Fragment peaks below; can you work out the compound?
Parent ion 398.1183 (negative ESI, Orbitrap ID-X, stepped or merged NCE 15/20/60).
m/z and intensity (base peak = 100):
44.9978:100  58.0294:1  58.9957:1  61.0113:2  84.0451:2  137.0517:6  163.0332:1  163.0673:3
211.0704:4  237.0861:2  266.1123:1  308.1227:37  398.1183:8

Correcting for [M+HCOO]-, the parent compound comes out at 398.1183 - 44.9982 = 353.1201 Da.
41 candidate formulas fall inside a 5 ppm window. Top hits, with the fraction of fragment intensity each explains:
C12H24F4NO2PS -0.1 ppm, 100%
C10H21FN7O2PS +0.5 ppm, 100%
C16H20FN3O3S -2.4 ppm, 100%
C11H23N5O4S2 +2.7 ppm, 99%
C14H19F4N3OS +4.5 ppm, 100%
Fragments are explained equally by C16H20FN3O3S and C14H19F4N3OS; identified formula C16H20FN3O3S (-2.4 ppm, RDBE 8).
Main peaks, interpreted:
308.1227 C15H19FN3OS-, loss of C2H2O4
211.0704 C10H12FN2S-, loss of C7H9NO5
137.0517 C7H6FN2-, loss of C10H15NO5S
44.9978 CHO2-, loss of C16H20FN3O3S
Substructures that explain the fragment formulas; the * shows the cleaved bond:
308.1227 *C(CNC(C)=O)CN(*)c1ccc(N2CCSCC2)c(F)c1
211.0704 *N(*)c1ccc(N2CCSCC2)c(F)c1
Which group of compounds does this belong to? Thiomorpholines
Matched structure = Sutezolid, C16H20FN3O3S, C1CN(c2ccc(N3CC(CNC(C)=O)OC3=O)cc2F)CCS1
